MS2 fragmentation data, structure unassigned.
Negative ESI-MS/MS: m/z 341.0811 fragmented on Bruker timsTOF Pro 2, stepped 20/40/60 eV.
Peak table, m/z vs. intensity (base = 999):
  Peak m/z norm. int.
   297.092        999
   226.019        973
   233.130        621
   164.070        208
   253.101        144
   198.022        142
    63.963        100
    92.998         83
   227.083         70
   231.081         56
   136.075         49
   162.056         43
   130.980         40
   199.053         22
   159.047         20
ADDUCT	[M-H]-
FORMULA	C14H18N2O6S
SMILES	C(=O)(C1CCCN1S(=O)(=O)c1ccc(C(=O)O)o1)N1CCCC1
NAME	5-{[2-(pyrrolidine-1-carbonyl)pyrrolidin-1-yl]sulfonyl}furan-2-carboxylic acid
